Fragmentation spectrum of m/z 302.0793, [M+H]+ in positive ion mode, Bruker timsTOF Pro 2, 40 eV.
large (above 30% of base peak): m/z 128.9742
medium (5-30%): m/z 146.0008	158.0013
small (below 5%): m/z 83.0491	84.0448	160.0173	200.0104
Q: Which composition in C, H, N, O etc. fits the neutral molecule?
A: C13H16ClNO5
Q: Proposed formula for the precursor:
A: C13H17ClNO5+
Q: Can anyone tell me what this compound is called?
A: 3-[1-(5-chlorofuran-2-yl)-N-(oxan-4-yl)formamido]propanoic acid
Q: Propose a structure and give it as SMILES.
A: O=C(O)CCN(C(=O)c1ccc(Cl)o1)C1CCOCC1
